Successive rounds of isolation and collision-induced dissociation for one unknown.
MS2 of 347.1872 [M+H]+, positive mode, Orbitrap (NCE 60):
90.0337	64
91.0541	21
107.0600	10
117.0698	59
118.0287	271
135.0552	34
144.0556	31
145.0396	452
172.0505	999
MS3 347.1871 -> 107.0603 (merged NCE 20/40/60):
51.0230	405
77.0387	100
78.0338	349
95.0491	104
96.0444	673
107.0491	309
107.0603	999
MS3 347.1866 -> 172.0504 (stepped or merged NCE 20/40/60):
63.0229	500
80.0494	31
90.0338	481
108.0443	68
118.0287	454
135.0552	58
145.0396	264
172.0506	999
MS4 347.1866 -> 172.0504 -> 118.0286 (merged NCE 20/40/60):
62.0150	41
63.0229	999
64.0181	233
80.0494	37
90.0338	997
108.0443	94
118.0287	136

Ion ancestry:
C21H23N4O+ -(C12H17N)-> C9H6N3O+ -(C2H2N2)-> C7H4NO+
1. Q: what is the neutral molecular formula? C21H22N4O
2. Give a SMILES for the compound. c1(C(=O)N2CCC(C)(c3ccccc3)CC2)ccc(-n2cncn2)cc1
